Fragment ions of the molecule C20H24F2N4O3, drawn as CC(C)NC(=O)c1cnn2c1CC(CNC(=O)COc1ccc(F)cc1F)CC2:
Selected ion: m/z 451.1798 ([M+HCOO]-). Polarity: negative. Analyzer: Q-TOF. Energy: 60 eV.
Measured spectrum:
mz,intensity,formula
95.030,7,C6H4F-
110.042,21,
121.077,2,C7H9N2-
129.016,26,C6H3F2O-
133.077,5,C8H9N2-
136.021,21,C7H3FNO-
138.036,100,C7H5FNO-
166.031,83,C8H5FNO2-
218.130,5,C12H16N3O-
Collision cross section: 201.9
